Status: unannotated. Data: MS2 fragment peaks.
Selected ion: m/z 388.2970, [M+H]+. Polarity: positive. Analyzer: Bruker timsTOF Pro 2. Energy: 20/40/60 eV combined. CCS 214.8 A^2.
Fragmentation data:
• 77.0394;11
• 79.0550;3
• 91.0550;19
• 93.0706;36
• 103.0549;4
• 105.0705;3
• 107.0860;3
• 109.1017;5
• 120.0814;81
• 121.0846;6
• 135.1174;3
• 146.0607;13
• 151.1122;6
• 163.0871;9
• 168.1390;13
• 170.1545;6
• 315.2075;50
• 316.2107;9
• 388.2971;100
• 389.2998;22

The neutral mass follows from [M+H]+ as 388.2970 - 1.0073 = 387.2897 Da.
16 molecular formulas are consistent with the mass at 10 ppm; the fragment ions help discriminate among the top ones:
C16H37N9S +1.2 ppm, 71%
C23H37N3O2 +3.0 ppm, 90%
C16H34FN9O +6.9 ppm, 79%
C28H37N -7.4 ppm, 56%
Consensus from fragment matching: C23H37N3O2 (+3.0 ppm error, RDBE 7).
Sub-formulas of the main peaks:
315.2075 C19H27N2O2+, loss of diethylamine (C4H11N)
146.0607 C9H8NO+, loss of C14H30N2O
120.0814 C8H10N+, loss of C15H28N2O2
93.0706 C7H9+, loss of C16H29N3O2
91.0550 C7H7+, loss of C16H31N3O2; benzyl/tropylium
Compound: CCN(CC)Cc1ccc(CNC(=O)NC2CCC3(CCOCC3)CC2)cc1; Formula: C23H37N3O2
